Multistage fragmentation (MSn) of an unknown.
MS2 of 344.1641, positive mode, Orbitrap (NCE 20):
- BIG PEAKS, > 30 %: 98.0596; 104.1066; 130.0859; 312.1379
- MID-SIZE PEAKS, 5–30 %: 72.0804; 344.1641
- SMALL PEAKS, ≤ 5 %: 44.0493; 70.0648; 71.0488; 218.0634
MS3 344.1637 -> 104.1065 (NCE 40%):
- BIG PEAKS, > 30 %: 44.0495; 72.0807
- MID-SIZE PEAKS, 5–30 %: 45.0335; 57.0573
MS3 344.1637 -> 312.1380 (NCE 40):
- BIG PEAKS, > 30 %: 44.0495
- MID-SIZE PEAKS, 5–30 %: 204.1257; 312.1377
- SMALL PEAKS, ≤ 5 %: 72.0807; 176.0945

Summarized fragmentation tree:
C15H26N3O4S+ -(C10H12N2O3S)-> C5H14NO+
C15H26N3O4S+ -(CH4O)-> C14H22N3O3S+
Adduct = [M+H]+
Formula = C15H25N3O4S
Smiles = COCCCN(C)C(=O)Nc1ccc(S(=O)(=O)N(C)C)c(C)c1
